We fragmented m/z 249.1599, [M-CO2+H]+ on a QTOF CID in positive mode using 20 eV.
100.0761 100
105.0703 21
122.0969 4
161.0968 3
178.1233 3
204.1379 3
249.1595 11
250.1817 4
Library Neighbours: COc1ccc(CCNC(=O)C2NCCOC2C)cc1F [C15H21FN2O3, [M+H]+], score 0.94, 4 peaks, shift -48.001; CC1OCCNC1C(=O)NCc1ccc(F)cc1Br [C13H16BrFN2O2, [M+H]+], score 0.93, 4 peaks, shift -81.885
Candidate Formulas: C15H20N2O4 (+0.5 ppm), C18H19F3 (-4.9 ppm), C14H25ClO4 (-5.8 ppm), C14H23F2O2P (+7.1 ppm); 23 CHNOPSFCl formulas within 10 ppm
Formula: C15H20N2O4
Precursor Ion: C14H21N2O2+
Smiles: c1cc(CNC(=O)N(C)C2CCOCC2)ccc1C(=O)O
